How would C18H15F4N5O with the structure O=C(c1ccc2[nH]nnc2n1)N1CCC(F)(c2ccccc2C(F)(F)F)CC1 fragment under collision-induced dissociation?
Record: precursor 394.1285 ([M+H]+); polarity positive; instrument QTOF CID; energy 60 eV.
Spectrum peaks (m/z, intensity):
{64.018, 80};{91.029, 114};{93.045, 31};{119.024, 316};{119.036, 999};{141.071, 63};{142.078, 95};{147.031, 114};{159.043, 46};{159.060, 32};{164.044, 27};{170.053, 64};{171.061, 185};{183.042, 32};{191.068, 122};{196.050, 38}
CCS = 185.7
